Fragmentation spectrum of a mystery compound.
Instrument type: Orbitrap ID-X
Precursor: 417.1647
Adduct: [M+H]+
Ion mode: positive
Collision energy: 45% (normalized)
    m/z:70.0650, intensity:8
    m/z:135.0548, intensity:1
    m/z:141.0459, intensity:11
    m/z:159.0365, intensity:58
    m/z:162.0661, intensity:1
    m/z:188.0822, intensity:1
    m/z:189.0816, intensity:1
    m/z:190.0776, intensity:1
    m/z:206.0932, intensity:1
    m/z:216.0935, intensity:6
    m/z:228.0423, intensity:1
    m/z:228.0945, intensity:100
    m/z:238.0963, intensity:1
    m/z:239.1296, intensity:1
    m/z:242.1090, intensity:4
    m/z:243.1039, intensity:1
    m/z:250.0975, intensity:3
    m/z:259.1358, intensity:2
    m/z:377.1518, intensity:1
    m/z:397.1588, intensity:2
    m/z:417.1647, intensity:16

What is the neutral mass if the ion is [M+H]+? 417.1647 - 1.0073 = 416.1574 Da.
5 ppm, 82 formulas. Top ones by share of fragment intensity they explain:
C20H19F3N6O +0.4 ppm, 99%
C13H28N4O9S -0.7 ppm, 97%
C22H25FN2O3S +1.0 ppm, 97%
C22H23ClF2N4 -1.2 ppm, 98%
C17H20F4N6O2 -2.3 ppm, 98%
Peak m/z 135.0548 is consistent with C7H7N2O+, a subformula of C20H19F3N6O but not of C22H23ClF2N4.
The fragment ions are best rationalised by C20H19F3N6O (delta +0.4 ppm, RDBE 13).
Fragments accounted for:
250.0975 C15H12N3O+, loss of C5H8F3N3
242.1090 C14H13FN3+, loss of C6H7F2N3O
228.0945 C10H12F2N3O+, loss of C10H8FN3
216.0935 C12H11FN3+, loss of C8H9F2N3O
159.0365 C6H5F2N2O+, loss of C14H15FN4
141.0459 C6H6FN2O+, loss of C14H14F2N4
70.0650 C4H8N+, loss of C16H12F3N5O
Pretty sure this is c1nc(-c2ccccc2)c(F)c(N2CCN(C(=O)c3cn(C)nc3C(F)F)CC2)n1 - formula checks out as C20H19F3N6O.
